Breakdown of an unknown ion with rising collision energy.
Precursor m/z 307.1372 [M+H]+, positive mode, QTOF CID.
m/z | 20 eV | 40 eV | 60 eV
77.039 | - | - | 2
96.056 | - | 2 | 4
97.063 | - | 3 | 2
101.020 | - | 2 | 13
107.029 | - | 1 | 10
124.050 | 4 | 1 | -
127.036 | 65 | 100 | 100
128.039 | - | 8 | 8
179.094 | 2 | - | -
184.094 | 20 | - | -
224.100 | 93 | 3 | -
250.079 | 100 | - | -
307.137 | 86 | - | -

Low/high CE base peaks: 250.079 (C12H10F2N3O+) / 127.036 (C7H5F2+).
What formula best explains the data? C15H16F2N4O. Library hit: 3-cyclopropyl-1-{1-[(2,5-difluorophenyl)methyl]-4-methyl-1H-pyrazol-5-yl}urea. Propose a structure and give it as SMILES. Cc1cnn(Cc2cc(F)ccc2F)c1NC(=O)NC1CC1.
